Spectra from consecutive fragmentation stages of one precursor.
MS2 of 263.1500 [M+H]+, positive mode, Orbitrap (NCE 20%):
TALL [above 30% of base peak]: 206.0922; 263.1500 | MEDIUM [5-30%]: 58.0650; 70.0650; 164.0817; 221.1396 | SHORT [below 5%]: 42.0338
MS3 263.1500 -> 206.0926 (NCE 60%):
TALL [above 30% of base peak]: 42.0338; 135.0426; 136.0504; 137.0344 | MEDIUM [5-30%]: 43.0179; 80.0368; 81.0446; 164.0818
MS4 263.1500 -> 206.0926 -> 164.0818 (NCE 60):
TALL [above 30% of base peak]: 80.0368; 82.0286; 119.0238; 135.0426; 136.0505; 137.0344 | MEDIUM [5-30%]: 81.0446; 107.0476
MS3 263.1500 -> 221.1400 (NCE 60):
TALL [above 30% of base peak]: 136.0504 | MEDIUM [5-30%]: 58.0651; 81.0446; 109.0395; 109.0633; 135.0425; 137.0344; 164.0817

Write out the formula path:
C13H19N4O2+ -(C3H7N)-> C10H12N3O2+ -(C2H2O)-> C8H10N3O+
C13H19N4O2+ -(C2H2O)-> C11H17N4O+
1. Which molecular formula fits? C13H18N4O2
2. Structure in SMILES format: CCN(C(C)=O)c1ccc(NC(=O)NC2CC2)cn1
